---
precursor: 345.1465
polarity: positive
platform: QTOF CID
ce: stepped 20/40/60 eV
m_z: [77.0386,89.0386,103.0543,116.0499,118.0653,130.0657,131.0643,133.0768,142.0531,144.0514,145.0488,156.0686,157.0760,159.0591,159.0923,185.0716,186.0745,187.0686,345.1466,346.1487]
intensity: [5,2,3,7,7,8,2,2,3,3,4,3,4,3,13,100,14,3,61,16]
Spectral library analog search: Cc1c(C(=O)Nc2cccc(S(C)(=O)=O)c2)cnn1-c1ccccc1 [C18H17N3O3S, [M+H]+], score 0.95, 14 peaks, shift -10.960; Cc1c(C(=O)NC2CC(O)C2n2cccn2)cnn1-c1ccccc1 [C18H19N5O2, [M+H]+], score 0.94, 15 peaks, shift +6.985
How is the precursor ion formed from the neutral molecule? [M+H]+
Neutral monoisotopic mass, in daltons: 344.1386
Candidate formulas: C19H16N6O (+1.9 ppm), C12H26Cl2N4O3 (+3.0 ppm), C9H22F2N8S2 (+4.5 ppm), C24H18F2 (+4.6 ppm), C14H16F4N6 (+5.7 ppm); 69 CHNOPSFCl formulas within 10 ppm
Elemental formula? C19H16N6O
Deduced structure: Cc1c(C(=O)Nc2cccc(-c3nnc[nH]3)c2)cnn1-c1ccccc1
